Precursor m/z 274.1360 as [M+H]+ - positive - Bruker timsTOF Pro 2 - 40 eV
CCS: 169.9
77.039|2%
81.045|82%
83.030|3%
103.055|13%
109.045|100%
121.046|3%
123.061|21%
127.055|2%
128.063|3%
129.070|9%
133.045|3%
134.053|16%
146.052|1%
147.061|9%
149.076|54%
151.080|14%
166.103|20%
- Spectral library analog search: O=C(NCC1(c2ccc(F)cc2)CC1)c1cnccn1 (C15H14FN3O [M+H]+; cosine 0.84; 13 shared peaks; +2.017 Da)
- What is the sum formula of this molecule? C15H16FN3O
- Report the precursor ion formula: C15H17FN3O+
- Can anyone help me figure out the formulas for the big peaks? 166.103 C10H13FN+; 151.080 C9H10FN+; 149.076 C10H10F+; 134.053 C9H7F+; 129.070 C10H9+; 123.061 C8H8F+; 109.045 C7H6F+; 103.055 C8H7+
- Index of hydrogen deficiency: 9
- Does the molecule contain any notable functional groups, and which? amide, benzene ring, pyrazole, aryl fluoride
- Compound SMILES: CC1(c2ccc(F)cc2)CC1NC(=O)Cc1ccn[nH]1
- What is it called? N-[2-(4-fluorophenyl)-2-methylcyclopropyl]-2-(1H-pyrazol-5-yl)acetamide
